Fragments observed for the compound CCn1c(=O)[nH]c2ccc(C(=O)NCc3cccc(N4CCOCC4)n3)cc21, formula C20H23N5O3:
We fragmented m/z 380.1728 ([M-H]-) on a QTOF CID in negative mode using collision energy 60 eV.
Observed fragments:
strong (>30%): 160.064 133.041 132.034
medium (5-30%): 352.143 117.045
weak (<5%): 352.152 175.038 158.034 131.062
